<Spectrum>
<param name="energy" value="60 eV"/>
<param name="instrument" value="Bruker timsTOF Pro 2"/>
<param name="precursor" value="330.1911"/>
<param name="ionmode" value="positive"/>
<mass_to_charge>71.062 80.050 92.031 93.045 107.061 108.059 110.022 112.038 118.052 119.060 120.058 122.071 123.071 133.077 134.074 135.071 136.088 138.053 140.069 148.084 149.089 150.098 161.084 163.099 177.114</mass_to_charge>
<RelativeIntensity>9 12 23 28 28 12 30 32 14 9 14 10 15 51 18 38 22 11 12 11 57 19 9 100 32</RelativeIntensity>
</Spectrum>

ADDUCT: [M+H]+
FORMULA: C15H22F3N5
SMILES: CC1CN(CC(F)(F)F)CCN(c2cc(NC3CC3)ncn2)C1
